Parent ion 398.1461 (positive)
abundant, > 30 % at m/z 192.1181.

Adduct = [M+H]+
Candidate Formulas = C20H20FN5OS (+3.9 ppm), C14H20ClF4N7 (-4.2 ppm), C14H27F4NO3S2 (+5.0 ppm); 63 CHNOPSFCl formulas within 5 ppm
Formula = C20H20FN5OS
Fragments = 192.1181 C12H15FN+
Smiles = Cn1c(=O)c2sccc2n2c(CN3CCC(Cc4ccc(F)cc4)C3)nnc12
Instrument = Orbitrap ID-X
Collision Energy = 20% (normalized)
